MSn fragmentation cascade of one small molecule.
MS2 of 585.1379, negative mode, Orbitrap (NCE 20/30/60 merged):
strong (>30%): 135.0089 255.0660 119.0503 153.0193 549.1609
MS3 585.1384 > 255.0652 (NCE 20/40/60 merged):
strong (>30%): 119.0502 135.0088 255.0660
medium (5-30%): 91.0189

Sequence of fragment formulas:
C26H30ClO13- -(C11H19ClO9)-> C15H11O4-
Adduct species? [M+Cl]-. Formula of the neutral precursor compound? C26H30O13. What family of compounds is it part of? Flavonoids. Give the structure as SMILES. O=C(C=Cc1ccc(OC2OC(CO)C(O)C(O)C2OC2OCC(O)(CO)C2O)cc1)c1ccc(O)cc1O. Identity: Isoliquiritin apioside. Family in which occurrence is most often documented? Fabaceae.
